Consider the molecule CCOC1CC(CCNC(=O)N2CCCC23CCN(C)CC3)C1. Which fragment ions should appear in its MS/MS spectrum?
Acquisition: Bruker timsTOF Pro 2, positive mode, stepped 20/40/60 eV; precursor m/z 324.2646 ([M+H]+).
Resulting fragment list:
67.054 3 C5H7+
70.065 2 C4H8N+
95.086 16 C7H11+
96.083 4
112.112 12 C7H14N+
124.112 2 C8H14N+
138.128 11 C9H16N+
155.155 100 C9H19N2+
181.134 8 C10H17N2O+
324.265 48 C18H34N3O2+
